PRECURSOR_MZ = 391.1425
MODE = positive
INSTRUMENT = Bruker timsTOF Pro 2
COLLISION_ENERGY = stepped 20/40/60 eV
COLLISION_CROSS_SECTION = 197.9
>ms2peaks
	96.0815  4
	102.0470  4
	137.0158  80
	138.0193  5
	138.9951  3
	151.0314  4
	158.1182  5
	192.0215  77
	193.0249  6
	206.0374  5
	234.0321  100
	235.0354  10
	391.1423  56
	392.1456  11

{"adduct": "[M+H]+", "fragments": "234.0321 C12H9ClNO2+; 206.0374 C11H9ClNO+; 192.0215 C10H7ClNO+; 158.1182 C8H16NO2+; 96.0815 C6H10N+", "formula": "C20H23ClN2O4", "rdbe": "10", "smiles": "O=C(O)CCC1CCCN(C(=O)CCc2ncc(-c3ccc(Cl)cc3)o2)C1"}
